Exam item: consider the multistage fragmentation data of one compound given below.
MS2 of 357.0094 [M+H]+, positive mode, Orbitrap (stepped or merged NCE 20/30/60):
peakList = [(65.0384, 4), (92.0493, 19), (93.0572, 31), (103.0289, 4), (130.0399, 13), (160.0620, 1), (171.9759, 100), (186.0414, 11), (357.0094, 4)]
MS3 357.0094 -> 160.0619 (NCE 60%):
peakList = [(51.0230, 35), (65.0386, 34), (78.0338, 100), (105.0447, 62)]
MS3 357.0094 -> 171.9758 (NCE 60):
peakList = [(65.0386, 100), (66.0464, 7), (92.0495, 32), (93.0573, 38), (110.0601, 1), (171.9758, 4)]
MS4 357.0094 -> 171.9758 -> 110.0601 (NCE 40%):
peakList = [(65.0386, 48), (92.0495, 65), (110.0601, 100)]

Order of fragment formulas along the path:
C14H10BrN6O+ -(C7H4BrNO)-> C7H6N5+
C14H10BrN6O+ -(C8H3N5O)-> C6H7BrN+
Molecular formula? C14H9BrN6O. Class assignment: Benzenoids > Benzene and substituted derivatives > N-phenylureas. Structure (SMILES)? c12n[nH]nc1c(NC(=O)Nc1ccccc1Br)ccc2C#N.
